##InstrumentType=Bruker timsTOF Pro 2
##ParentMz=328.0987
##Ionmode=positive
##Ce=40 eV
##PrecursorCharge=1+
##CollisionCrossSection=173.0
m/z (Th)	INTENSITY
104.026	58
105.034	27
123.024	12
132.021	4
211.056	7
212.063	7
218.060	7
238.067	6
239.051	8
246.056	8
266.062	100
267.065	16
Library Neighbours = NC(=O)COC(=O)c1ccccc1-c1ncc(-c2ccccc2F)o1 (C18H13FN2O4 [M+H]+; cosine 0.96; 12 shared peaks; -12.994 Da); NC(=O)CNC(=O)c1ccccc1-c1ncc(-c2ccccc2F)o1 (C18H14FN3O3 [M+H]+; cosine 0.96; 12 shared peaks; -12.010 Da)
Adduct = [M+H]+
Formula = C18H14FNO4
Precursor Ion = C18H15FNO4+
Smiles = O=C(OCCO)c1ccccc1-c1ncc(-c2ccccc2F)o1
Name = 2-hydroxyethyl 2-[5-(2-fluorophenyl)-1,3-oxazol-2-yl]benzoate
